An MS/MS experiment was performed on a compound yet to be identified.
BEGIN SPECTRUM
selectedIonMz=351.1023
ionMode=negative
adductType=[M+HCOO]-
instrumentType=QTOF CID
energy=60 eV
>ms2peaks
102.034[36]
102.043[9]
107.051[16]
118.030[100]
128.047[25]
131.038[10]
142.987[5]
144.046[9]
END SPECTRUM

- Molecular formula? C15H18N2O3S
- SMILES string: CC1CN(C(=O)COc2ccc(C#N)cc2)CC(C)S1=O
